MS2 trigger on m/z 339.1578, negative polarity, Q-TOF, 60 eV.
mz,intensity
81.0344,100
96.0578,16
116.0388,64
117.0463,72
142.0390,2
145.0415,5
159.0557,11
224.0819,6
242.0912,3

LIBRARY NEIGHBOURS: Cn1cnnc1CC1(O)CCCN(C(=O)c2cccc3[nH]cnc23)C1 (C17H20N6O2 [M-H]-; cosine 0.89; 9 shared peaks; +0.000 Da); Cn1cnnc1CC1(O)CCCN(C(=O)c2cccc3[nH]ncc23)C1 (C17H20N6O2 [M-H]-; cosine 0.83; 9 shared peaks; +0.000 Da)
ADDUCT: [M-H]-
NEUTRAL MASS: 340.1648
CANDIDATE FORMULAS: C17H20N6O2 (+0.9 ppm), C10H25N6O5P (+7.9 ppm), C12H18F2N10 (-9.8 ppm); 48 CHNOPSFCl formulas within 10 ppm
FORMULA: C17H20N6O2
FRAGMENTS: 117.0463 C7H5N2-, 116.0388 C7H4N2-, 81.0344 C5H5O-
NAME: 1-(1H-indazole-7-carbonyl)-3-[(4-methyl-4H-1,2,4-triazol-3-yl)methyl]piperidin-3-ol
SMILES: Cn1cnnc1CC1(O)CCCN(C(=O)c2cccc3cn[nH]c23)C1
